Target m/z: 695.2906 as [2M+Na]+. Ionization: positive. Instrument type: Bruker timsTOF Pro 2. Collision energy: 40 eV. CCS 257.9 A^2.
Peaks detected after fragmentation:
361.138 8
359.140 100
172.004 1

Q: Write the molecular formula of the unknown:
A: C17H24N2O3S
Q: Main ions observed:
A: 359.140 C17H24N2NaO3S+
Q: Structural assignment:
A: CS(=O)(=O)CCNC(=O)N1CC(c2ccccc2)C2(CCC2)C1
